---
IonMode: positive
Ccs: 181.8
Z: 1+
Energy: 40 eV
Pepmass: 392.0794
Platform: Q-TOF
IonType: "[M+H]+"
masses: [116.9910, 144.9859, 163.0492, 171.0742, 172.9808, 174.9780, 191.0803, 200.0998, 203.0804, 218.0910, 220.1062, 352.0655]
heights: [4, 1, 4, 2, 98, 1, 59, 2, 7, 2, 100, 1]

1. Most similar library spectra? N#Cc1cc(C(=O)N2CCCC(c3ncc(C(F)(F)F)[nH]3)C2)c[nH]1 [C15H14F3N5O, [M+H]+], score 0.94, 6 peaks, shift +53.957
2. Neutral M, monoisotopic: 391.0711
3. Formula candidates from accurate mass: C16H14ClF4N3O2 (+2.7 ppm), C16H23Cl2N3S2 (+2.8 ppm), C11H21Cl2FN5O3P (-5.6 ppm), C14H18F5NO2S2 (+5.7 ppm), C11H19F2N3O6S2 (+9.7 ppm); 173 CHNOPSFCl formulas within 10 ppm
4. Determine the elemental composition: C16H14ClF4N3O2
5. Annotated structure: C1C(c2ncc(C(F)(F)F)[nH]2)CCCN1C(=O)c1cc(F)cc(Cl)c1O
6. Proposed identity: 2-chloro-4-fluoro-6-{3-[5-(trifluoromethyl)-1H-imidazol-2-yl]piperidine-1-carbonyl}phenol
